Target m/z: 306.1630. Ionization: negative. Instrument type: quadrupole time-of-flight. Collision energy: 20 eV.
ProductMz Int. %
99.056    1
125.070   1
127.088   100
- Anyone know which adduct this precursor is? [M-H]-
- What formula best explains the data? C16H22FN3O2
- Determine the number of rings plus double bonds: 7
- Exam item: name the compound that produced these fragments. N1-[3-(3-fluorophenyl)propyl]-N2-methylpyrrolidine-1,2-dicarboxamide
- Putative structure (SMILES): CNC(=O)C1CCCN1C(=O)NCCCc1cccc(F)c1
